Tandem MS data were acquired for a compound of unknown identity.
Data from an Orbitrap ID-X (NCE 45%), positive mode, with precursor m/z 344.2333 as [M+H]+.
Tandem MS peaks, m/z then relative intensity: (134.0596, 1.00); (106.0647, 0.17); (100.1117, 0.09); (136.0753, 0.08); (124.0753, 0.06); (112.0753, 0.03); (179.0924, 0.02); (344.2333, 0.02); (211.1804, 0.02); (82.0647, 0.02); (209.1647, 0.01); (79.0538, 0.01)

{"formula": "C20H29N3O2", "smiles": "C1CC(C)CCN1C(=O)C1CCN(C(=O)c2ccc(C)nc2C)CC1", "name": "2,6-dimethyl-3-[4-(4-methylpiperidine-1-carbonyl)piperidine-1-carbonyl]pyridine"}
